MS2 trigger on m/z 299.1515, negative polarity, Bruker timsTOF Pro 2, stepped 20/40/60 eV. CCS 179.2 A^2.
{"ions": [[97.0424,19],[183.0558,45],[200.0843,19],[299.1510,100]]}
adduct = [M-H]-
precursor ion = C16H19N4O2-
formula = C16H20N4O2
rdbe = 9
groups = amide, benzene ring, pyrazole
smiles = CC(C)(C)NC(=O)Cn1cc(C(N)=O)c(-c2ccccc2)n1
name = 1-[(tert-butylcarbamoyl)methyl]-3-phenyl-1H-pyrazole-4-carboxamide
